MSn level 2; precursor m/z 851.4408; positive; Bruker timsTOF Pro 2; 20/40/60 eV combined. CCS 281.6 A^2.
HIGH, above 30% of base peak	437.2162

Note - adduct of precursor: [2M+Na]+
Empirical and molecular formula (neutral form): C22H30N4O4
MS2 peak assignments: 437.2162 C22H30N4NaO4+
